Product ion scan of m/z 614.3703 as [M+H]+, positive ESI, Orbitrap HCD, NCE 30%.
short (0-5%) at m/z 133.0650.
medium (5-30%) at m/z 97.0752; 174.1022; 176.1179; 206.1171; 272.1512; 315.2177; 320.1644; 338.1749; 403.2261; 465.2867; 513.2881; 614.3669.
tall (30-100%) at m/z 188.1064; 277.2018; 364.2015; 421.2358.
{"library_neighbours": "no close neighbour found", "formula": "C36H47N5O4", "groups": "amide; alcohol; tertiary amine; benzene ring; pyridine; piperazine", "smiles": "CC(C)(C)NC(=O)C1CN(Cc2cccnc2)CCN1CC(O)CC(Cc1ccccc1)C(=O)NC1c2ccccc2CC1O", "name": "indinavir"}
